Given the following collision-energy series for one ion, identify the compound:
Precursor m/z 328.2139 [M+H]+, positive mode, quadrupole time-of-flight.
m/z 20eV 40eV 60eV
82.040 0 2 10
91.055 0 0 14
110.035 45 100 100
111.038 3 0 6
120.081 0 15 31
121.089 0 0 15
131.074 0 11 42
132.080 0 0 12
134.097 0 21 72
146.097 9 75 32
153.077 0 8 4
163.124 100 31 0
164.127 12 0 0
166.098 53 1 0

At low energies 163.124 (C10H15N2+) dominates the spectrum; 110.035 (C4H4N3O+) does so at high energies.
FRAGMENTS	166.098 C8H12N3O+; 163.124 C10H15N2+; 146.097 C10H12N+; 134.097 C9H12N+; 131.074 C9H9N+; 121.089 C8H11N+; 120.081 C8H10N+; 110.035 C4H4N3O+
FORMULA	C18H25N5O
NAME	N-(1-tert-butyl-1H-pyrazol-4-yl)-1-methyl-2,3,4,5-tetrahydro-1H-1,4-benzodiazepine-4-carboxamide
SMILES	c1cccc2c1N(C)CCN(C(=O)Nc1cnn(C(C)(C)C)c1)C2
